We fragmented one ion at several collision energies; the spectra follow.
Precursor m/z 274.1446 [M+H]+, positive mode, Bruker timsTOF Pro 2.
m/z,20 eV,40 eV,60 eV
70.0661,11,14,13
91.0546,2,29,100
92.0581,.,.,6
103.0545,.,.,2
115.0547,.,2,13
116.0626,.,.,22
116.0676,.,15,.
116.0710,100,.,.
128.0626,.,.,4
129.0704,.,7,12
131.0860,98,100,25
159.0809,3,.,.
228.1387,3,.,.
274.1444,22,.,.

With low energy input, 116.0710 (C5H10NO2+) is the prominent product ion; with high energy input, 91.0546 (C7H7+) is.
1. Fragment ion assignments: 131.0860 C10H11+; 129.0704 C10H9+; 116.0710 C5H10NO2+; 116.0626 C9H8+; 115.0547 C9H7+; 91.0546 C7H7+; 70.0661 C4H8N+
2. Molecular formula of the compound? C16H19NO3
3. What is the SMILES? O=C(O)C1CCCN1C(=O)C1CCc2ccccc2C1
